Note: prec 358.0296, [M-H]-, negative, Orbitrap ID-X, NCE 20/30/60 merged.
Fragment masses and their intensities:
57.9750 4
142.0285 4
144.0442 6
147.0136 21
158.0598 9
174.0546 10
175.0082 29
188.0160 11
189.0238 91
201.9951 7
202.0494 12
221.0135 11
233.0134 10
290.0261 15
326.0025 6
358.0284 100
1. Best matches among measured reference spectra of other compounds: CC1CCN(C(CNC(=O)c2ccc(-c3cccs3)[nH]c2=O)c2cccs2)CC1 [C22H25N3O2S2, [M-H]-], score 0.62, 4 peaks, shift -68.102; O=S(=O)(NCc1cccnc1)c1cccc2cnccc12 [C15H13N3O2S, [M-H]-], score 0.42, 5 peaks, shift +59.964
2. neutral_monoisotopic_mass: 359.0383
3. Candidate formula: C18H14ClNO3S
4. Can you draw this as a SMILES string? O(C)C(=O)C1C(=O)c2ccccc2N=C1SCc1ccccc1Cl
